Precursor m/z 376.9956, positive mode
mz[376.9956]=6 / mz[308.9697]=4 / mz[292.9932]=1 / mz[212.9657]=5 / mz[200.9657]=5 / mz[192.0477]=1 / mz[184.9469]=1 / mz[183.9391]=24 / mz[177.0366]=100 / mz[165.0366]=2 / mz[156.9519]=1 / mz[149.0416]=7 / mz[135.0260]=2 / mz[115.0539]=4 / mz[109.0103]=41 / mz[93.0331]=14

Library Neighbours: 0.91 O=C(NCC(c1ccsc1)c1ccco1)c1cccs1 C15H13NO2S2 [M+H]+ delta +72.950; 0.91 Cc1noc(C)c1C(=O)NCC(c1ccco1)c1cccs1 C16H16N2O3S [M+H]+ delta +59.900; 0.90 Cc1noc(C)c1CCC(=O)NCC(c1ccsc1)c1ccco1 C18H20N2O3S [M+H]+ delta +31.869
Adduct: [M+H]+
Formula: C16H13BrN2O2S
Rdbe: 11
Smiles: O=C(NCC(c1ccsc1)c1ccco1)c1cncc(Br)c1
Instrument: Orbitrap ID-X
Collision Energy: 30% (normalized)
